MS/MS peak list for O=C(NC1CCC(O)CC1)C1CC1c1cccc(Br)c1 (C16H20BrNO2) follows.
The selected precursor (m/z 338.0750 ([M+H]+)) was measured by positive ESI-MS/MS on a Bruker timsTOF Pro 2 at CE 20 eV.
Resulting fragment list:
338.0757:999[C16H21BrNO2+] 240.0022:879[C10H11BrNO+] 144.0576:292[C10H8O+] 81.0704:220[C6H9+] 98.0966:171[C6H12N+] 222.9762:82[C10H8BrO+] 320.0656:66[C16H19BrNO+] 161.0839:26[C10H11NO+]
CCS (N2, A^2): 181.9
